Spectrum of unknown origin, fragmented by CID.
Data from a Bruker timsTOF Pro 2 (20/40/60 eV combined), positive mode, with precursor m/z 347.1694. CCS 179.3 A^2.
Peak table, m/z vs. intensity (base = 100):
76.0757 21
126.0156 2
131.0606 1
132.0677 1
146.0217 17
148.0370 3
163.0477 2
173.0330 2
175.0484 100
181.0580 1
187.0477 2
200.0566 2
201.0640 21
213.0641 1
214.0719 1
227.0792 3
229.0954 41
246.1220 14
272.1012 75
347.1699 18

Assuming [M+H]+, what neutral mass results? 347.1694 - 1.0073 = 346.1621 Da.
Of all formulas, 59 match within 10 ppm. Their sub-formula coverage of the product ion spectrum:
C10H27N4O7P +1.1 ppm, 99%
C15H21F3N4O2 +1.3 ppm, 100%
C13H18N10O2 +2.0 ppm, 100%
C17H22N4O4 -5.7 ppm, 100%
Candidates C15H21F3N4O2 and C13H18N10O2 share identical fragment coverage; final call C15H21F3N4O2 (+1.3 ppm, RDBE 6).
Major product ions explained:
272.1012 C12H13F3N3O+, loss of C3H9NO
246.1220 C11H15F3N3+, loss of C4H7NO2
229.0954 C11H12F3N2+, loss of C4H10N2O2
201.0640 C9H8F3N2+, loss of C6H14N2O2
175.0484 C7H6F3N2+, loss of C8H16N2O2
146.0217 C6H3F3N+, loss of C9H19N3O2
76.0757 C3H10NO+, loss of C12H12F3N3O
Which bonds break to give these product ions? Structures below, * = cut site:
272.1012 *C(=O)NC1CCN(c2ccc(C(F)(F)F)cn2)CC1
246.1220 *NC1CCN(c2ccc(C(F)(F)F)cn2)CC1
229.0954 *C1CCN(c2ccc(C(F)(F)F)cn2)CC1
146.0217 *c1ccc(C(F)(F)F)cn1
These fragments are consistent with 3-(1-hydroxypropan-2-yl)-1-{1-[5-(trifluoromethyl)pyridin-2-yl]piperidin-4-yl}urea, C15H21F3N4O2 (N1(c2ccc(C(F)(F)F)cn2)CCC(NC(=O)NC(C)CO)CC1).
